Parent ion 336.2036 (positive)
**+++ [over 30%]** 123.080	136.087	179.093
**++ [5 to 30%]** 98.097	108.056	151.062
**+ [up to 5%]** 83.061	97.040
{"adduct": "[M+H]+", "formula": "C16H25N5O3", "rdbe": "7", "smiles": "COC(=O)C1(C)CN(C(=O)NCCc2nnc3n2CCC3)CC1C", "instrument": "Bruker timsTOF Pro 2", "collision_energy": "60 eV", "ccs": "181.7"}
